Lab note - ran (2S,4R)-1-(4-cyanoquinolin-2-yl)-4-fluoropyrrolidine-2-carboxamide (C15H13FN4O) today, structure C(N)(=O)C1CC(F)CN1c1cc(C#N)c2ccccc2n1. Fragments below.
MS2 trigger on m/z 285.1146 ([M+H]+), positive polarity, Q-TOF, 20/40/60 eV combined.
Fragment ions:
126.0345 7
153.0456 26
154.0441 5
166.0655 3
192.0692 12
193.0765 14
220.0878 64
240.0941 100
268.0886 14
285.1152 9
Ion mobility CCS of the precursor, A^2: 163.6
